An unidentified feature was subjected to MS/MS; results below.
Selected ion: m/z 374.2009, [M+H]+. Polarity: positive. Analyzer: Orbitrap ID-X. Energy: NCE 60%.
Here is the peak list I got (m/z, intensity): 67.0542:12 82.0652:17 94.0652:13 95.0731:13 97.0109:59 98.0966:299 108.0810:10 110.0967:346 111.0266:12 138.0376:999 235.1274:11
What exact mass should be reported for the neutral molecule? 373.1936. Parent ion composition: C19H28N5OS+. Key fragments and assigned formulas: 138.0376 C7H8NS+; 110.0967 C7H12N+; 98.0966 C6H12N+. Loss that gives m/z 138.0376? C12H20N4O. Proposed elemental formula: C19H27N5OS. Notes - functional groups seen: methoxy, tertiary amine, aniline nitrogen, piperidine, thiazole. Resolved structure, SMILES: COc1nccnc1N(C)CC1CCN(Cc2nc3c(s2)CCC3)CC1.
